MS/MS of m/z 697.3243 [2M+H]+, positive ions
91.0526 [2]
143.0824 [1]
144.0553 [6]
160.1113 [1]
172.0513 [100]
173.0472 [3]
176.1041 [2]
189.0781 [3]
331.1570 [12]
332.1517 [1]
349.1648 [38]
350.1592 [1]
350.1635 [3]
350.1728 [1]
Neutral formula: C20H20N4O2
Main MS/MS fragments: 349.1648 C20H21N4O2+; 331.1570 C20H19N4O+; 172.0513 C9H6N3O+
IHD? 13
Structure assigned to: {3-phenyl-1-[3-(1H-1,2,4-triazol-1-yl)benzoyl]pyrrolidin-3-yl}methanol
Can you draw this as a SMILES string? C(=O)(c1cccc(-n2cncn2)c1)N1CCC(CO)(c2ccccc2)C1
Which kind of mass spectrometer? Bruker timsTOF Pro 2
Energy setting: 60 eV
Collision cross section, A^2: 264.8
